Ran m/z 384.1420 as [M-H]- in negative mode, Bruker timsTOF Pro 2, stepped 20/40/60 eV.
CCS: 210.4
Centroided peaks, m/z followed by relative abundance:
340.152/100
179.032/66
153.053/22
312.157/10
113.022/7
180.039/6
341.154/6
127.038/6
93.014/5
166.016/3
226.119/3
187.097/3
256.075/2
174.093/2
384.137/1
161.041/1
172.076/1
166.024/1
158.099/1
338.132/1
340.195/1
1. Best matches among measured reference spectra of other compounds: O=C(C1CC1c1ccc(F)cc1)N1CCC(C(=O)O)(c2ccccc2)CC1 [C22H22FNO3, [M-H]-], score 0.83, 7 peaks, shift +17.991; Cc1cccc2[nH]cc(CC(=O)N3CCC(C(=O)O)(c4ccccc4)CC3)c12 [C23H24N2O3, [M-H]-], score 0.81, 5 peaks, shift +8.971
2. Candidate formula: C22H21F2NO3
3. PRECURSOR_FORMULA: C22H20F2NO3-
4. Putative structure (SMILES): O=C(C1CC1c1ccc(F)c(F)c1)N1CCC(C(=O)O)(c2ccccc2)CC1
5. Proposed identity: 1-[2-(3,4-difluorophenyl)cyclopropanecarbonyl]-4-phenylpiperidine-4-carboxylic acid
